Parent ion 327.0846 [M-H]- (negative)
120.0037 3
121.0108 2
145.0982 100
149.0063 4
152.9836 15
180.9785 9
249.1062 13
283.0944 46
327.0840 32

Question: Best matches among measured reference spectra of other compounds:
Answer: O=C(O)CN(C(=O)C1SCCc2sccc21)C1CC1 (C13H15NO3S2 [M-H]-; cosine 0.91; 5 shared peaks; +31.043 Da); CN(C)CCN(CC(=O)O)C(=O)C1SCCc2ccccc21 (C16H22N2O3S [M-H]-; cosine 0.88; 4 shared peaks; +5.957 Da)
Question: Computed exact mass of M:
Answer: 328.0915
Question: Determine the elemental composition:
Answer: C14H20N2O3S2
Question: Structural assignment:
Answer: CN(C)CCN(CC(=O)O)C(=O)C1SCCc2sccc21
Question: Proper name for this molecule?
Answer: 2-{N-[2-(dimethylamino)ethyl]-1-{4H,6H,7H-thieno[3,2-c]thiopyran-4-yl}formamido}acetic acid
Question: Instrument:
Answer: Bruker timsTOF Pro 2
Question: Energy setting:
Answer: stepped 20/40/60 eV
Question: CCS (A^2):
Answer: 179.5
